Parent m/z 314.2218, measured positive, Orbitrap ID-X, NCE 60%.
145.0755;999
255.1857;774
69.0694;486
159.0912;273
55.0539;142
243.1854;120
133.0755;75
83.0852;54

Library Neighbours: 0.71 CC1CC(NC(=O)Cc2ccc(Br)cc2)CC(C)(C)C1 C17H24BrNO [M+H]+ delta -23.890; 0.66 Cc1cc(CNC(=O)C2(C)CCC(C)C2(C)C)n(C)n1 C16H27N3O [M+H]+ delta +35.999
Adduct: [M+H]+
Candidate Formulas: C14H27F4N3 (+1.3 ppm), C12H24FN9 (+2.1 ppm), C19H27N3O (-2.8 ppm); 5 CHNOPSFCl formulas within 5 ppm
Formula: C19H27N3O
Fragments: 255.1857 C17H23N2+, 159.0912 C10H11N2+, 145.0755 C9H9N2+, 69.0694 C5H9+, 55.0539 C4H7+
Smiles: CC(=O)NCCc1nc2ccccc2n1CCC1CCCCC1
